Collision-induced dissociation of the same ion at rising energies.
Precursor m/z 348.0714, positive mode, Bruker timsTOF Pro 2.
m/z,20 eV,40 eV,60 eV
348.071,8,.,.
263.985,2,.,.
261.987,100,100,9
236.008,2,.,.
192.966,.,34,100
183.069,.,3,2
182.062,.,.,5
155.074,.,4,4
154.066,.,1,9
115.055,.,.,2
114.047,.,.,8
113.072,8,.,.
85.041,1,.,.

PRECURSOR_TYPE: [M+H]+. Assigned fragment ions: 261.987 C12H9BrNO+. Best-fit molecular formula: C16H18BrN3O. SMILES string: c1cc(-c2ccc(Br)cc2)n(C)c1C(=O)N1CCC(N)C1.
